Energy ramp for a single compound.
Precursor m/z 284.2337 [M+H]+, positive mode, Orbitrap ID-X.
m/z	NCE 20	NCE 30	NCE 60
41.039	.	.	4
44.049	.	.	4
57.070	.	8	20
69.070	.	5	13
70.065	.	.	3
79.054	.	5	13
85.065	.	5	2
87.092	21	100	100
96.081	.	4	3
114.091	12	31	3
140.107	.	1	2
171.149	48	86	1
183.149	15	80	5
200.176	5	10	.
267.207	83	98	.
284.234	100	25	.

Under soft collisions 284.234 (C15H30N3O2+) leads; under hard collisions 87.092 (C4H11N2+) leads.
Q: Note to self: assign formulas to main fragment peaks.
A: 267.207 C15H27N2O2+, 183.149 C10H19N2O+, 171.149 C9H19N2O+, 114.091 C6H12NO+, 87.092 C4H11N2+, 79.054 C6H7+, 69.070 C5H9+, 57.070 C4H9+
Q: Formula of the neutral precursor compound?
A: C15H29N3O2
Q: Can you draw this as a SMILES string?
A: C(=O)(CCCCCN)N1CCN(C(=O)CC(C)C)CC1
